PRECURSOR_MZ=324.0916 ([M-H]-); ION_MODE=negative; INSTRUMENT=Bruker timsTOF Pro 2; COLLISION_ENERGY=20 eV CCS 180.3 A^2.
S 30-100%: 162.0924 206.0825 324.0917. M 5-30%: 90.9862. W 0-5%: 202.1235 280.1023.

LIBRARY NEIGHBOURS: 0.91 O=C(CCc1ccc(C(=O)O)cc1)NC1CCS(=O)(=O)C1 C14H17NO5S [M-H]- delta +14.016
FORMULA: C15H19NO5S
PRECURSOR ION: C15H18NO5S-
GROUPS: carboxylic acid; amide; sulfone; benzene ring
SMILES: CCCN(C(=O)c1cccc(C(=O)O)c1)C1CCS(=O)(=O)C1
